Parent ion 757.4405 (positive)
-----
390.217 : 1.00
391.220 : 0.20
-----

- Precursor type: [2M+Na]+
- Molecule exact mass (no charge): 367.2260
- State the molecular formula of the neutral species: C22H29N3O2
- Instrument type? Bruker timsTOF Pro 2
- Energy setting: 40 eV
- CCS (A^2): 284.7
